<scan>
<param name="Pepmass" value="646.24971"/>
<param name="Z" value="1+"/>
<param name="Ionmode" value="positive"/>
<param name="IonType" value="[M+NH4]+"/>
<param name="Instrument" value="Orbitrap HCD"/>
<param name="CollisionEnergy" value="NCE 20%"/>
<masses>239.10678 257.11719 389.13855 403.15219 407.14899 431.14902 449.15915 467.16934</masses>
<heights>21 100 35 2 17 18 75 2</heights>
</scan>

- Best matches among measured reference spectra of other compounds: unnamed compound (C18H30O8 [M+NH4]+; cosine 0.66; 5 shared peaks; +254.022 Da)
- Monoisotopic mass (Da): 628.2156
- Give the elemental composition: C32H36O13
- Parent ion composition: C32H40NO13+
- Which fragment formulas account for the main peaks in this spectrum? 449.15915 C26H25O7+, 431.14902 C26H23O6+, 407.14899 C24H23O6+, 389.13855 C24H21O5+
- RDB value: 15
- Structural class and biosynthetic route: Terpenoids / Monoterpenoids
- Please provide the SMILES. CC=C1C(OC2OC(CO)C(O)C(O)C2O)OC=C2C(=O)OCCc3ccc(O)c(c3)Oc3ccc(cc3)CCOC(=O)CC21
- What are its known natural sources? Fraxinus uhdei
